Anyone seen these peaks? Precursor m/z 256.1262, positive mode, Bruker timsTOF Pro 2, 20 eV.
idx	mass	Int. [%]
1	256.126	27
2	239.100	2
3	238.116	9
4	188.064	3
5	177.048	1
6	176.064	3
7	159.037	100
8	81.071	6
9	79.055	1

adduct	[M+H-NH3]+
neutral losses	H2O (water) to 238.116
formula	C12H18F2N4O
smiles	FC(F)c1cc(C(=O)NC(C)(CN)C2CC2)nn1C
